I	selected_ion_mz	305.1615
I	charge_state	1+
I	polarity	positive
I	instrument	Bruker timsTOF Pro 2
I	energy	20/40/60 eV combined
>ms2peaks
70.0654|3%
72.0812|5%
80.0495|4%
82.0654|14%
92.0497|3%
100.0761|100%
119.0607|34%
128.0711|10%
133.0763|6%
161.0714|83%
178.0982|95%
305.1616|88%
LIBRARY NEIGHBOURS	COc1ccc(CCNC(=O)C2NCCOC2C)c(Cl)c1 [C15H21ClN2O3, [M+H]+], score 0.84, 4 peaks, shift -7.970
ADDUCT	[M+H]+
FORMULA	C15H20N4O3
FRAGMENTS	178.0982 C9H12N3O+, 161.0714 C9H9N2O+, 100.0761 C5H10NO+
SMILES	CC1OCCNC1C(=O)NCCn1c(=O)[nH]c2ccccc21
NAME	(2R,3S)-2-methyl-N-[2-(2-oxo-2,3-dihydro-1H-1,3-benzodiazol-1-yl)ethyl]morpholine-3-carboxamide
